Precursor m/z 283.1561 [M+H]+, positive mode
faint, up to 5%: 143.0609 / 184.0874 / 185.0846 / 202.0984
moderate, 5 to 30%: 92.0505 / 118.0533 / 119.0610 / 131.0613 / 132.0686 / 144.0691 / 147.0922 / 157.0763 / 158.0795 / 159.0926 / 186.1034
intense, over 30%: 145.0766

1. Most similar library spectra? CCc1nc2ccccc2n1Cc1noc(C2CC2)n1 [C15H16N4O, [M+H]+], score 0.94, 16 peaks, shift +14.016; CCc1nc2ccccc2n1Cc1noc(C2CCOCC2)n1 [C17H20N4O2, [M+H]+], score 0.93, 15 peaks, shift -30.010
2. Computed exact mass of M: 282.1481
3. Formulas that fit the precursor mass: C8H20ClFN8 (+1.7 ppm), C16H18N4O (+2.7 ppm), C12H23FO6 (+3.4 ppm), C15H22O5 (+7.4 ppm); 19 CHNOPSFCl formulas within 10 ppm
4. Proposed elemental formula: C16H18N4O
5. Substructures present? benzene ring, imidazole
6. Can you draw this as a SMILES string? CCc1nc2ccccc2n1Cc1noc(C2CCC2)n1
7. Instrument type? Bruker timsTOF Pro 2
8. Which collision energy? 60 eV
9. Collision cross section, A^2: 169.0
